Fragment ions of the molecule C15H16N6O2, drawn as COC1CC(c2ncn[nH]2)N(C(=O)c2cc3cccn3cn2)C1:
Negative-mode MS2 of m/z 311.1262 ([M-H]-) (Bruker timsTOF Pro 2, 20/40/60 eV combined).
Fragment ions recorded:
m/e & Intensity \\
106.041 & 6 \\
108.057 & 9 \\
117.045 & 6 \\
118.040 & 6 \\
150.066 & 4 \\
160.052 & 25 \\
279.101 & 46 \\
311.127 & 100 \\
